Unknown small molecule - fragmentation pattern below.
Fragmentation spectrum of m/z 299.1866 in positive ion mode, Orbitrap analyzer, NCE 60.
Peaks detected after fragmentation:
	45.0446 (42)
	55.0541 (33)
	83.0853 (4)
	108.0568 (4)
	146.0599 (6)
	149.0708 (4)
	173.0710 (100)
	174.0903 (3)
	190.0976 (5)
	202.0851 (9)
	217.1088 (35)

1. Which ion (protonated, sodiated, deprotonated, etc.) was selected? [M+H]+
2. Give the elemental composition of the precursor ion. C17H23N4O+
3. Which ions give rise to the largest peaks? 217.1088 C11H13N4O+, 202.0851 C10H10N4O+, 55.0541 C4H7+
4. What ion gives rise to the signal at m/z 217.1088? C11H13N4O+
5. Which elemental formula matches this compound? C17H22N4O
6. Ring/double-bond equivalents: 9
7. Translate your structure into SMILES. COc1ccc(Nc2cc(NC3CCCCC3)ncn2)cc1
8. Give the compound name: VUT-MK142
